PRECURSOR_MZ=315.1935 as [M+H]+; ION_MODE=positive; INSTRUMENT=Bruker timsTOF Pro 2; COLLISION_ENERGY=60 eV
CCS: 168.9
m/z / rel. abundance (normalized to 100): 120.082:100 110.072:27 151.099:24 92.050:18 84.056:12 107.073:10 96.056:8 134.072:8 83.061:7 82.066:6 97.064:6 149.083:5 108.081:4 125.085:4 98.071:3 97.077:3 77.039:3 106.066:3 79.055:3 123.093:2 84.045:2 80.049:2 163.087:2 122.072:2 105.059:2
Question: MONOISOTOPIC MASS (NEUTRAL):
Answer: 314.1855
Question: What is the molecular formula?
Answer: C16H22N6O
Question: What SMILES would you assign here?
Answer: Cc1ccc(CCNC(=O)C2Cn3c(C)nnc3CN2C)nc1
Question: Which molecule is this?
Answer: 3,7-dimethyl-N-[2-(5-methylpyridin-2-yl)ethyl]-5H,6H,7H,8H-[1,2,4]triazolo[4,3-a]pyrazine-6-carboxamide
